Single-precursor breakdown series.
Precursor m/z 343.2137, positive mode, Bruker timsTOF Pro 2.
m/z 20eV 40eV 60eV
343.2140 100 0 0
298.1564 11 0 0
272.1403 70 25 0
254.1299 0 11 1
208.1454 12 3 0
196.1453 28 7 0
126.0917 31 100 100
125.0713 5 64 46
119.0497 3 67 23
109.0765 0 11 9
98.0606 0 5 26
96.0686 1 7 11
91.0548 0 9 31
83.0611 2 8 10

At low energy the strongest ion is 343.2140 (C19H27N4O2+), but at high energy 126.0917 (C7H12NO+) outgrows it.
Which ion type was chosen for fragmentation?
[M+H]+
Product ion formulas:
298.1564 C17H20N3O2+; 272.1403 C15H18N3O2+; 254.1299 C15H16N3O+; 208.1454 C11H18N3O+; 196.1453 C10H18N3O+; 126.0917 C7H12NO+; 125.0713 C6H9N2O+; 119.0497 C8H7O+
What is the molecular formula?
C19H26N4O2
Assigned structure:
CCN1CCOC(CNC(=O)c2cccc(C)c2)C1c1cncn1C
